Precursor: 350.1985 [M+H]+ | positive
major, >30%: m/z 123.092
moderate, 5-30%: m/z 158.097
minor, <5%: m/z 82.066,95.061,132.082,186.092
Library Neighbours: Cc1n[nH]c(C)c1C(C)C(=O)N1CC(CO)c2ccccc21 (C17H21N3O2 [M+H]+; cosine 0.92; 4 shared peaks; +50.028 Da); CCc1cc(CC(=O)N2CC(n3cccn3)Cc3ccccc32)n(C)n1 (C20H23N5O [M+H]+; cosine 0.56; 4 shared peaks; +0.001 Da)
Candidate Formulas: C17H32FNOS2 (+0.8 ppm), C20H23N5O (+2.8 ppm), C16H28FNO6 (+3.3 ppm), C12H27N7O3S (+4.6 ppm); 27 CHNOPSFCl formulas within 10 ppm
Formula: C20H23N5O
Smiles: Cc1cc(C)n(C(C)C(=O)N2CC(n3cccn3)Cc3ccccc32)n1
Name: 2-(3,5-dimethyl-1H-pyrazol-1-yl)-1-[3-(1H-pyrazol-1-yl)-1,2,3,4-tetrahydroquinolin-1-yl]propan-1-one
Instrument: Bruker timsTOF Pro 2
Collision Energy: 40 eV
